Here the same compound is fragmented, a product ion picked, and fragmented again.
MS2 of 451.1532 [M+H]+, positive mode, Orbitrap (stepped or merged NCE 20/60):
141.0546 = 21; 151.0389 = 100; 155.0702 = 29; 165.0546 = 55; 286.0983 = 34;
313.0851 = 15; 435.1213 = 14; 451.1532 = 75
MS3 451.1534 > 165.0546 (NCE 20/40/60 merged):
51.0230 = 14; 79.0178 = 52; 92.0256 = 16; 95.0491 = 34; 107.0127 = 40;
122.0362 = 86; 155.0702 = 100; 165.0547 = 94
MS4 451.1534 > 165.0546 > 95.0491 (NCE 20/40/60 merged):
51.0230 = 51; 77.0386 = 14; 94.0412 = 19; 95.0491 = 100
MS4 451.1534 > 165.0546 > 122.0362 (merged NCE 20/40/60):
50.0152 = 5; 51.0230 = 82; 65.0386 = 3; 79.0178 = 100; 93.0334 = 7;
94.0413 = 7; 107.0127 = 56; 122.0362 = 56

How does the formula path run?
C24H24ClN4O3+ -(C15H15ClN4)-> C9H9O3+ -(C3H2O2)-> C6H7O+
C24H24ClN4O3+ -(C15H15ClN4)-> C9H9O3+ -(C2H3O)-> C7H6O2+
Which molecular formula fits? C24H23ClN4O3
Structure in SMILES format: COc1cc(OC)cc(C(=O)Nc2ccc(Cl)c(-c3nc4ccc(N(C)C)cc4[nH]3)c2)c1
State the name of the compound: HhAntag
